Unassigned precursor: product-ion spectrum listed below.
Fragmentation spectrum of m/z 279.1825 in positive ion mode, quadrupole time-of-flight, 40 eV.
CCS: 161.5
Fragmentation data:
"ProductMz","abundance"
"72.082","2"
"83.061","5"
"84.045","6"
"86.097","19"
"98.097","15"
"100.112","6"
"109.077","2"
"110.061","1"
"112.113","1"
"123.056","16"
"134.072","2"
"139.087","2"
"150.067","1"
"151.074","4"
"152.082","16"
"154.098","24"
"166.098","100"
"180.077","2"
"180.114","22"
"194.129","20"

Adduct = [M+H]+
Fragments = 180.114 C9H14N3O+; 166.098 C8H12N3O+; 154.098 C7H12N3O+
Formula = C14H22N4O2
Groups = lactam, methoxy, aniline nitrogen, pyrimidine
Smiles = CCCN1CCCN(c2nc(C)cc(OC)n2)CC1=O
